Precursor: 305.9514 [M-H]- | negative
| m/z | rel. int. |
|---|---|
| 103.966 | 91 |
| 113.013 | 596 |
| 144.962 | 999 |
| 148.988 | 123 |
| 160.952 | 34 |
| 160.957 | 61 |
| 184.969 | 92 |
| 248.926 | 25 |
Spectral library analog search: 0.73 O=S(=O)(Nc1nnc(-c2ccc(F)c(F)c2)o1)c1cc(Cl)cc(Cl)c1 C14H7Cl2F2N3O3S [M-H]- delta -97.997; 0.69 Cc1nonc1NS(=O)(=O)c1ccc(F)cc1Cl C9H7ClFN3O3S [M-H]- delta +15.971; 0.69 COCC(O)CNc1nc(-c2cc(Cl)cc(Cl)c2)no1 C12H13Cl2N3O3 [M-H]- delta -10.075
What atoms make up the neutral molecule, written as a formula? C9H7Cl2N3O3S
Assign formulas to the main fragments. 144.962 C6H3Cl2-
What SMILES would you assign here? c1c(Cl)cc(Cl)cc1S(=O)(=O)Nc1nonc1C
MS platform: Bruker timsTOF Pro 2
CE: 60 eV
CCS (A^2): 169.2
